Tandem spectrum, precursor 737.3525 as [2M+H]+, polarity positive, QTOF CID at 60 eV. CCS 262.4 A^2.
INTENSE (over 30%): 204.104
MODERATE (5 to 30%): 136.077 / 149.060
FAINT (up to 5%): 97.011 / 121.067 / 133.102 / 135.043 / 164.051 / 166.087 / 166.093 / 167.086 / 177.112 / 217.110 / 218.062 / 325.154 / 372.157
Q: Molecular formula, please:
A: C21H24N2O4
Q: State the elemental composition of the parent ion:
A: C42H49N4O8+
Q: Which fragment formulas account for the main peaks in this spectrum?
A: 204.104 C12H14NO2+, 149.060 C9H9O2+, 136.077 C8H10NO+
Q: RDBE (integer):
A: 11
Q: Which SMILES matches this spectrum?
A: CCOc1ccccc1C(=O)NC(C)c1ccc2c(c1)OC(CC)C(=O)N2
